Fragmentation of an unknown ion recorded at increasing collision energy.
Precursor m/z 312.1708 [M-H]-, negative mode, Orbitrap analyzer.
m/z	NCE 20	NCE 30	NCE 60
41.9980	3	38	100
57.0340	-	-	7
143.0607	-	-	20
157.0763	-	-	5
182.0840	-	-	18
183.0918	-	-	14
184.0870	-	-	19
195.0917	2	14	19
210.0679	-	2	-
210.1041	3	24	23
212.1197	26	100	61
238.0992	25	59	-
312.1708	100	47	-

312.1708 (C18H22N3O2-) is most intense at low collision energy but is overtaken by 41.9980 (CNO-) at high collision energy.
1. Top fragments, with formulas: 238.0992 C14H12N3O-, 212.1197 C13H14N3-, 210.1041 C13H12N3-, 195.0917 C13H11N2-, 184.0870 C11H10N3-, 183.0918 C12H11N2-, 182.0840 C12H10N2-, 143.0607 C9H7N2-
2. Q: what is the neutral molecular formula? C18H23N3O2
3. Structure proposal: CC(C)(C)OC(=O)N1CCCC1c1ncc(-c2ccccc2)[nH]1
